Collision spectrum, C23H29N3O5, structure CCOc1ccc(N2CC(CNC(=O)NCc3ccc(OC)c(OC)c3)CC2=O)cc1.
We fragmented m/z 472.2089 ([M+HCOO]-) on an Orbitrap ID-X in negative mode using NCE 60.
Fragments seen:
(44.9976,1000)
(120.0447,106)
(204.0890,140)
